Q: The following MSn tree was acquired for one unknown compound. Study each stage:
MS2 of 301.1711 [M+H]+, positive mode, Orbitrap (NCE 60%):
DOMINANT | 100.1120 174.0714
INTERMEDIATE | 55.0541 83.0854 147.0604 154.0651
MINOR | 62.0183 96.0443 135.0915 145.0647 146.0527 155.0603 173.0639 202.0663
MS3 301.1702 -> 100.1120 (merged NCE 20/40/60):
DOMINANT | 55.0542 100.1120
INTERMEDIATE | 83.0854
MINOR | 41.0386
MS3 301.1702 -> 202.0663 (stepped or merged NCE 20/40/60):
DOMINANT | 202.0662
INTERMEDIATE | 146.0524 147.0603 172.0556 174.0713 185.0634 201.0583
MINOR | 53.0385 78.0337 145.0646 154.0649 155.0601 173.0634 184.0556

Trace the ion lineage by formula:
C18H22FN2O+ -(C12H8FNO)-> C6H14N+
C18H22FN2O+ -(C6H13N)-> C12H9FNO+
{"formula": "C18H21FN2O", "name": "2-[1-(4-FLUOROPHENYL)-1H-PYRROL-2-YL]-1-(3-METHYLPIPERIDIN-1-YL)ETHAN-1-ONE", "smiles": "CC1CCCN(C(=O)Cc2cccn2-c2ccc(F)cc2)C1"}
